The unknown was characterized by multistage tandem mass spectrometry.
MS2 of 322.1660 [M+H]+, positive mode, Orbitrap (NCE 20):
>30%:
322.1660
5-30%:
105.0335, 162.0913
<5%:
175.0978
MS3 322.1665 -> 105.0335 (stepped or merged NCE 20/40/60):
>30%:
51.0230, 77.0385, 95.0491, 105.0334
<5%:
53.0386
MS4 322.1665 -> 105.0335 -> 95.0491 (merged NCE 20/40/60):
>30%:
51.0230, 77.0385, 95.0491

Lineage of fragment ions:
C18H20N5O+ -(C11H15N5)-> C7H5O+
{"formula": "C18H19N5O", "smiles": "C1CN(C(=O)c2ccccc2)CCN(c2ncnc3[nH]ccc23)C1"}
